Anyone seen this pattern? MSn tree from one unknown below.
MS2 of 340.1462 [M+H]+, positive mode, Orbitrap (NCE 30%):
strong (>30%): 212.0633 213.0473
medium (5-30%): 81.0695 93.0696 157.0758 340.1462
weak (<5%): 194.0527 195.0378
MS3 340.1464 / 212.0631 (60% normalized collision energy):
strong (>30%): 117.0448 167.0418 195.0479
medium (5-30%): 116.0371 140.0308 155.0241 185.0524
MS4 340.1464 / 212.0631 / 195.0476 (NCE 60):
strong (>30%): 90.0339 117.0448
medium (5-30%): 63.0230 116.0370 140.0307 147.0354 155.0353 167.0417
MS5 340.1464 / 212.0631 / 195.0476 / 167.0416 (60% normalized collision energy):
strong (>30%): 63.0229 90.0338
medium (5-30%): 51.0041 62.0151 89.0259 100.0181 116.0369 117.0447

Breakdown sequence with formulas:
C16H20F2N3O3+, minus C7H12O2 gives C9H8F2N3O+
formula	C16H19F2N3O3
smiles	O=C(NC1(CCO)CCOCC1)c1cccc2[nH]c(C(F)F)nc12
name	2-(difluoromethyl)-N-[4-(2-hydroxyethyl)oxan-4-yl]-1H-1,3-benzodiazole-4-carboxamide
